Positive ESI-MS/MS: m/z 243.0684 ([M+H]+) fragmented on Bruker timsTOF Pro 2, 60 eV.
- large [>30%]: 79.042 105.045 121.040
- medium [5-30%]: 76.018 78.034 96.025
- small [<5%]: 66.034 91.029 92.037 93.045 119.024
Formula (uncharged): C12H7FN4O. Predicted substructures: pyridine; aryl fluoride. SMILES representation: Fc1cncc(-c2nc(-c3ccncc3)no2)c1. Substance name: 3-fluoro-5-[3-(pyridin-4-yl)-1,2,4-oxadiazol-5-yl]pyridine.
